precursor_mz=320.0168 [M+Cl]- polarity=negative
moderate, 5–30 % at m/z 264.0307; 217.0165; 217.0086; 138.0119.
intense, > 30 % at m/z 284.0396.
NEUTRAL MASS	285.0480
FORMULA	C12H10ClF2N3O
PRECURSOR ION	C12H10Cl2F2N3O-
FRAGMENTS	284.0396 C12H9ClF2N3O-; 217.0165 C11H6ClN2O-; 138.0119 C7H5ClN-
SMILES	Cc1ccc(C(=O)Nc2cnn(C(F)F)c2)cc1Cl
INSTRUMENT	Bruker timsTOF Pro 2
COLLISION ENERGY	stepped 20/40 eV
CCS	168.9
